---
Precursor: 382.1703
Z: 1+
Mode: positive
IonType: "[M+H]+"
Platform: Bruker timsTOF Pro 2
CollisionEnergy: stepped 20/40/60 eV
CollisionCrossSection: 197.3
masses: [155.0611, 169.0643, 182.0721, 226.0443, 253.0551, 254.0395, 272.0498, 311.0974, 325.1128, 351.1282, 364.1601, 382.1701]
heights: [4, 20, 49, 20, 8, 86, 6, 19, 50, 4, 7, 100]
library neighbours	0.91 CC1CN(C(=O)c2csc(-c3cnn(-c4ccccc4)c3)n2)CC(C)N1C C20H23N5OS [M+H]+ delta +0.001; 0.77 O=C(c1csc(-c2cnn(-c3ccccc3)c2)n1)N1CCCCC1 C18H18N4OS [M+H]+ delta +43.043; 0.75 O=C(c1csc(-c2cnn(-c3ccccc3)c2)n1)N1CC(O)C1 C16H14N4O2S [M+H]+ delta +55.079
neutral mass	381.1623
candidate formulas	C17H30ClFNO3P (-1.5 ppm), C20H23N5OS (+1.8 ppm), C12H27F3N3O5P (-2.7 ppm), C17H29F2NO2S2 (+5.9 ppm); 78 CHNOPSFCl formulas within 10 ppm
formula	C20H23N5OS
fragments	364.1601 C20H22N5S+; 351.1282 C19H19N4OS+; 325.1128 C17H17N4OS+; 311.0974 C16H15N4OS+; 254.0395 C13H8N3OS+; 253.0551 C13H9N4S+; 226.0443 C12H8N3S+
smiles	C1C(C)N(C(=O)c2csc(-c3cnn(-c4ccccc4)c3)n2)CC(C)N1C
